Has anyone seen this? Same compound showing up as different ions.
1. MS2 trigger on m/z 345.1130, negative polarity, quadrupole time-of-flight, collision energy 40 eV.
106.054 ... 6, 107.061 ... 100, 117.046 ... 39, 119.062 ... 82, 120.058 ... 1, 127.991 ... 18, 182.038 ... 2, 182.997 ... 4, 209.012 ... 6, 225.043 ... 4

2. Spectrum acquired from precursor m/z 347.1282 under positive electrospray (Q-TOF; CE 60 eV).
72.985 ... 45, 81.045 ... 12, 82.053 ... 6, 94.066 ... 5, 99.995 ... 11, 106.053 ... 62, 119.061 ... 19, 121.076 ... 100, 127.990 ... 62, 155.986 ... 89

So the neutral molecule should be 346.1203 from 345.1130 as [M-H]-; 346.1209 from 347.1282 as [M+H]+.
1. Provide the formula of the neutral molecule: C17H19ClN4O2
2. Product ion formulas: from the [M-H]- precursor, 209.012 C9H6ClN2O2-, 127.991 C5H3ClNO-, 119.062 C7H7N2-, 117.046 C7H5N2-, 107.061 C6H7N2-
3. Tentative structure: O=C(c1cnc(OCC2CC2)c(Cl)c1)N1CCCC1c1ncc[nH]1
